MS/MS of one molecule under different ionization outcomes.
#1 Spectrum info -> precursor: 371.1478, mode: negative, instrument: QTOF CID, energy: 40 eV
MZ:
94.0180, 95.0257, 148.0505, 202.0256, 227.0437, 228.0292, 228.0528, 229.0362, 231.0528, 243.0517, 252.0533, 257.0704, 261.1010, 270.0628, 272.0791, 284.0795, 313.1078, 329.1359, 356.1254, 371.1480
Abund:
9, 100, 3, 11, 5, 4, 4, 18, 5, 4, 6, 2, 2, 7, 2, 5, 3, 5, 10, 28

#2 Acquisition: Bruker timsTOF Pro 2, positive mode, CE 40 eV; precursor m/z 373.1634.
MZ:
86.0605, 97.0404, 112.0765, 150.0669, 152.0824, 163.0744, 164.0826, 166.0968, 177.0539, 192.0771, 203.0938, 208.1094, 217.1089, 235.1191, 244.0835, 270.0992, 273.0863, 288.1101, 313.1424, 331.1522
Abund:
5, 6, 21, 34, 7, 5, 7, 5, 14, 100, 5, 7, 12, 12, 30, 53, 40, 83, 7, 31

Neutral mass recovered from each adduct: 372.1551 from 371.1478 as [M-H]-, 372.1561 from 373.1634 as [M+H]+.
formula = C17H20N6O4
fragments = from the [M-H]- precursor, 356.1254 C16H16N6O4-; 270.0628 C12H8N5O3-; 252.0533 C12H6N5O2-; 229.0362 C10H5N4O3-; 95.0257 C4H3N2O-
smiles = COc1ccc(NC(=O)c2cc(O)ncn2)c(N2CCN(C(C)=O)CC2)n1
